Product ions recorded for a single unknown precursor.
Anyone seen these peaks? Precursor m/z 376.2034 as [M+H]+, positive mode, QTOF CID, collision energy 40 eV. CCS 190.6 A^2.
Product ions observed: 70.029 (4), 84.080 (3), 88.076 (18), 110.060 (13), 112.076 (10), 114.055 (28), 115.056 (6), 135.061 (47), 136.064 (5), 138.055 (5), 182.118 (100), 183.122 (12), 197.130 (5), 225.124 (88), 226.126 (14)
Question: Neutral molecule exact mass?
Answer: 375.1958
Question: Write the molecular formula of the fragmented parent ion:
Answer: C20H27FN3O3+
Question: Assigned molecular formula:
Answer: C20H26FN3O3
Question: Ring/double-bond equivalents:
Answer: 9
Question: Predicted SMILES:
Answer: O=C(NC1CCc2c(F)cccc21)N1CCC(C(=O)N2CCOCC2)CC1
